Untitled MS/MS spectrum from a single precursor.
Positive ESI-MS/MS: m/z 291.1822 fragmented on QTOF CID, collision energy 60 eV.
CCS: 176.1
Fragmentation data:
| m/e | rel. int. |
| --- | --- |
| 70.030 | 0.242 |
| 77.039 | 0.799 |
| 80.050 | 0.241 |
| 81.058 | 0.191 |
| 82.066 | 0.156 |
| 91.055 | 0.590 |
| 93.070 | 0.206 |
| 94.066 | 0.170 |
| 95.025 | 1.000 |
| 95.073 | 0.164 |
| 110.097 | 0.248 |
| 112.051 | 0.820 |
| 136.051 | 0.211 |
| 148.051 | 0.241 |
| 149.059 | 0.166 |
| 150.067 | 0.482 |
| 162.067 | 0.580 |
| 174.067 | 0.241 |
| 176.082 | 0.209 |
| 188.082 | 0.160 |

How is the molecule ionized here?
[M+H]+
Write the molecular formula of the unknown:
C15H22N4O2
Give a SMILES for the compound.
CC(C)Oc1ccnc(NC2CCC(=O)NC2C2CC2)n1
